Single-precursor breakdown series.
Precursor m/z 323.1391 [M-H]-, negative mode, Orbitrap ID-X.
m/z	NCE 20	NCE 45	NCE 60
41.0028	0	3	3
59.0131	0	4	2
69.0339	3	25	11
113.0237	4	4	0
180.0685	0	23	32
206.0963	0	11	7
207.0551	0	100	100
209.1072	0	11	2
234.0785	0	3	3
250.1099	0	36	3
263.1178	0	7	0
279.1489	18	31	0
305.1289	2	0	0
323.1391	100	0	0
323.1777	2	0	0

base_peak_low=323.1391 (C19H19N2O3-); base_peak_high=207.0551 (C13H7N2O-)
1. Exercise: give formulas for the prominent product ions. 279.1489 C18H19N2O-, 250.1099 C16H14N2O-, 209.1072 C14H13N2-, 207.0551 C13H7N2O-, 180.0685 C12H8N2-, 69.0339 C4H5O-
2. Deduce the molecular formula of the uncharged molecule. C19H20N2O3
3. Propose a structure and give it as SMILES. O=C(CCCC(=O)O)Nc1ccc2c(c1)c1ccccc1n2CC
